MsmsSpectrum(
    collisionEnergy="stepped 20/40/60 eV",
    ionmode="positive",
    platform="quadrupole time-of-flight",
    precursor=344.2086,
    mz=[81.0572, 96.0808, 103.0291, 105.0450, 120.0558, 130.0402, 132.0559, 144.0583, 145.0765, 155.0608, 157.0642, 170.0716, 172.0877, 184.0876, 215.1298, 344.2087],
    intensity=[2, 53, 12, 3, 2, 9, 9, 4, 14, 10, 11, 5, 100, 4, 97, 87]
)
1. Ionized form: [M+H]+
2. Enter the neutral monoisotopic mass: 343.2008
3. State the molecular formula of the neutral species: C18H25N5O2
4. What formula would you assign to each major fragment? 215.1298 C12H15N4+; 172.0877 C10H10N3+; 145.0765 C9H9N2+; 103.0291 C6H3N2+; 96.0808 C6H10N+
5. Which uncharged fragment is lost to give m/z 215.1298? C6H11NO2
6. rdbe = 9
7. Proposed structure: N#Cc1cccnc1NCC1CCN(CCC(=O)N2CCOCC2)C1
8. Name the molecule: 2-[({1-[3-(morpholin-4-yl)-3-oxopropyl]pyrrolidin-3-yl}methyl)amino]pyridine-3-carbonitrile
